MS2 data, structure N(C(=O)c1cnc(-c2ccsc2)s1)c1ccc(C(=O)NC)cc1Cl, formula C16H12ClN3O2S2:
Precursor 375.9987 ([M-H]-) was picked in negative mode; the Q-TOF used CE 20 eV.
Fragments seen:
{[151.9903,14%] | [165.9794,9%] | [209.0121,100%] | [375.9990,67%]}
